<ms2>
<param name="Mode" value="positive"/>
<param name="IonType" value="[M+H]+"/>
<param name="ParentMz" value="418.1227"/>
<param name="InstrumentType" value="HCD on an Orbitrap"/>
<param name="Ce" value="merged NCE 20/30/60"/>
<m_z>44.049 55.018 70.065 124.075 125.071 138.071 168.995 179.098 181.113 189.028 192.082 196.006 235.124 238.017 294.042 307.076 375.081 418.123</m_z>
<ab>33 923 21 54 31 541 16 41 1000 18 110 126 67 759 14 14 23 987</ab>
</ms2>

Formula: C20H20FN3O4S
Smiles: O=C(CCN1C(=O)c2ccccc2S1(=O)=O)N1CCN(c2ccccc2F)CC1
